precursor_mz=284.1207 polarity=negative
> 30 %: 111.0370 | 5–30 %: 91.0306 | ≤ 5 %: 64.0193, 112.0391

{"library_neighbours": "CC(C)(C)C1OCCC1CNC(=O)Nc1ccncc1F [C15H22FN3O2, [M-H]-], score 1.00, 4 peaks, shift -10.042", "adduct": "[M-H]-", "formula": "C16H16FN3O", "fragments": "111.0370 C5H4FN2-; 91.0306 C5H3N2-", "smiles": "O=C(NCC1CC1c1ccccc1)Nc1ccncc1F", "instrument": "Bruker timsTOF Pro 2", "collision_energy": "60 eV", "ccs": "170.8"}
